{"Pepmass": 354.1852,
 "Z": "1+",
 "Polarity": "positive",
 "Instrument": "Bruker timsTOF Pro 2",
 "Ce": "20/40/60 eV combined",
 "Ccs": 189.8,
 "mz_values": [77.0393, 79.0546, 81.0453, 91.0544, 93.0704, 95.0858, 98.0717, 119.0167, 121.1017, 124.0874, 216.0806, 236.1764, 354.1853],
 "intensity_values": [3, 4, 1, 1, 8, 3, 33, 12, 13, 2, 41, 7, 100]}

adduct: [M+H]+
formula: C17H27N3O3S
smiles: Cc1cc(NC(=O)CCC2CCCCC2)n(C2CCS(=O)(=O)C2)n1
